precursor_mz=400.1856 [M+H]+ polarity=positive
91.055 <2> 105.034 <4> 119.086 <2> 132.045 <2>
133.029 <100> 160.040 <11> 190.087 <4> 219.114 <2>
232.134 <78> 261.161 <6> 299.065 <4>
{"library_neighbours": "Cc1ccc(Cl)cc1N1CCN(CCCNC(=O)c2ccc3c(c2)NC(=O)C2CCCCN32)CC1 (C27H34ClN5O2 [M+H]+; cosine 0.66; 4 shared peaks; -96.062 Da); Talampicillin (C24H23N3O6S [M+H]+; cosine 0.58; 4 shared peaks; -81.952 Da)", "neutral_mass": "399.1770", "formula": "C19H24F3N3O3", "precursor_ion": "C19H25F3N3O3+", "rdbe": "8", "groups": "amide; lactam; benzene ring; trifluoromethyl", "name": "3-[4-oxo-3-(2,2,2-trifluoroethyl)imidazolidine-1-carbonyl]-N,N-dipropylbenzamide", "smiles": "CCCN(CCC)C(=O)c1cccc(C(=O)N2CC(=O)N(CC(F)(F)F)C2)c1", "instrument": "Bruker timsTOF Pro 2", "collision_energy": "40 eV", "ccs": "199.6"}
